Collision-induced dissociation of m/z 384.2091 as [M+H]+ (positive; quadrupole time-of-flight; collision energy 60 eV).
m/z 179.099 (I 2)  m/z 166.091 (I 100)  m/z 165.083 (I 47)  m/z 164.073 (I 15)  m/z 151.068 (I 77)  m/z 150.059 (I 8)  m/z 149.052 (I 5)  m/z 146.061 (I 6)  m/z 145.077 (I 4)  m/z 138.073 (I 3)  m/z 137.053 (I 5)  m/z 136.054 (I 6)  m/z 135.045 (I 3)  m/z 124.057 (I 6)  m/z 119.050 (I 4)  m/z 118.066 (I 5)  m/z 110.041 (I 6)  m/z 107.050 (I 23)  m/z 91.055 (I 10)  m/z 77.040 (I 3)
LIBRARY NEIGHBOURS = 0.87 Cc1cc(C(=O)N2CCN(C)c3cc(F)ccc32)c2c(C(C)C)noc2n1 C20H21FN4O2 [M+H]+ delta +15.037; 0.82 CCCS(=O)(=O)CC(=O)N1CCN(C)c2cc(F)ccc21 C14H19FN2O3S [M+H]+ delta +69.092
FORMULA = C22H26FN3O2
PRECURSOR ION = C22H27FN3O2+
FRAGMENTS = 166.091 C9H11FN2+, 165.083 C9H10FN2+, 164.073 C9H10NO2+, 151.068 C8H8FN2+, 150.059 C8H7FN2+
SMILES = CN1CCN(Cc2ccccc2OCC(=O)NCC2CC2)c2cc(F)ccc21
